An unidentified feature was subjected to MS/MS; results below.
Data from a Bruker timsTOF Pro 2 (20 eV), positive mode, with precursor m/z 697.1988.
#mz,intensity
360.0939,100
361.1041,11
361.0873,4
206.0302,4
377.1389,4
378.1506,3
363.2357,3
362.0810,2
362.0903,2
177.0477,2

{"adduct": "[2M+Na]+", "formula": "C14H19N5OS2", "groups": "urea; thiazole", "smiles": "CCCCc1nnc(NC(=O)NC(c2nccs2)C2CC2)s1"}
